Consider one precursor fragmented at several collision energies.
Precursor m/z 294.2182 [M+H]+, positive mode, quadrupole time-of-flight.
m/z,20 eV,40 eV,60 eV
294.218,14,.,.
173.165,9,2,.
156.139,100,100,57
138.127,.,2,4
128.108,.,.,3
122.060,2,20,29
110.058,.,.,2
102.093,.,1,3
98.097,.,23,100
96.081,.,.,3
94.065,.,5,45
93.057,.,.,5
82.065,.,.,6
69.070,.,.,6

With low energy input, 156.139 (C9H18NO+) is the prominent product ion; with high energy input, 98.097 (C6H12N+) is.
Fragments: 156.139 C9H18NO+; 122.060 C7H8NO+; 98.097 C6H12N+; 94.065 C6H8N+
Formula: C16H27N3O2
Smiles: N1(CC(C)O)CCC(CNCc2nc(C)ccc2O)CC1
